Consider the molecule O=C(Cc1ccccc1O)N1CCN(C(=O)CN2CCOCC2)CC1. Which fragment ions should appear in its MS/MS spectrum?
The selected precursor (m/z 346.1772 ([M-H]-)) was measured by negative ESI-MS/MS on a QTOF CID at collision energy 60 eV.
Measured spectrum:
(77.0397, 8%),
(105.0341, 9%),
(107.0528, 2%),
(133.0300, 100%)
Collision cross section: 183.1
